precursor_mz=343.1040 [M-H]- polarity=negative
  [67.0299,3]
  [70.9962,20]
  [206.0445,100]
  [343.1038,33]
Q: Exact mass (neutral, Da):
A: 344.1107
Q: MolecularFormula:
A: C17H17FN4OS
Q: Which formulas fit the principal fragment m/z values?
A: 206.0445 C11H9FNS-
Q: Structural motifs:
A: amide, benzene ring, imidazole, thiazole, aryl fluoride
Q: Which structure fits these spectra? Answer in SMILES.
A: Cc1nc(Cc2ccc(F)cc2)sc1C(=O)NCCn1ccnc1
Q: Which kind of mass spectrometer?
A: Bruker timsTOF Pro 2
Q: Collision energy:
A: 20 eV
Q: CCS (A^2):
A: 190.0
